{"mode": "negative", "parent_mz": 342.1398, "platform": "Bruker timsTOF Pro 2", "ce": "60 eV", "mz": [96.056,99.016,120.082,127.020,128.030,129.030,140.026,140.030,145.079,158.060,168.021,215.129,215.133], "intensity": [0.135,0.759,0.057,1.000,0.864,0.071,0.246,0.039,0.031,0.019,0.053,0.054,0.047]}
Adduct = [M-H]-
Neutral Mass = 343.1467
Candidate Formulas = C17H27ClNO2P (+0.8 ppm), C17H21N5OS (+1.2 ppm), C9H25N7O3S2 (+3.1 ppm), C13H23F2NO7 (+8.2 ppm); 49 CHNOPSFCl formulas within 10 ppm
Formula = C17H21N5OS
Smiles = C(C)c1nnc(SCC(=O)N(CCC#N)c2cc(C)cc(C)c2)[nH]1
